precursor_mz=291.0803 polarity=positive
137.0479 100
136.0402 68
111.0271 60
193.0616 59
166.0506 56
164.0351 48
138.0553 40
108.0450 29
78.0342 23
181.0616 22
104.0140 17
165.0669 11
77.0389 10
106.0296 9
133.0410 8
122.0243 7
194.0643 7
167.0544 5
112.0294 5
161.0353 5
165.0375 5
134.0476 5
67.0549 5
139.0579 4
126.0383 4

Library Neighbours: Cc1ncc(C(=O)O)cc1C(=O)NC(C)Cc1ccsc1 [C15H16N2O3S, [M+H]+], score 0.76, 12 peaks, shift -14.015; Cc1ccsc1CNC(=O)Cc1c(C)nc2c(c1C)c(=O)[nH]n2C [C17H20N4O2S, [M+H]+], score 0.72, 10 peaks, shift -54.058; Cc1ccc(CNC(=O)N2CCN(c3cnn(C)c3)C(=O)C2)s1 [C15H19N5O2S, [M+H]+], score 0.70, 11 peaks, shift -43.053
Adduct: [M+H]+
Formula: C14H14N2O3S
Fragments: 193.0616 C9H9N2O3+; 166.0506 C8H8NO3+; 137.0479 C7H7NO2+; 136.0402 C7H6NO2+; 111.0271 C6H7S+
Name: methyl 5-{[2-(thiophen-3-yl)ethyl]carbamoyl}pyridine-3-carboxylate
Smiles: COC(=O)c1cncc(C(=O)NCCc2ccsc2)c1
Instrument: Bruker timsTOF Pro 2
Collision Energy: 40 eV
Ccs: 169.3
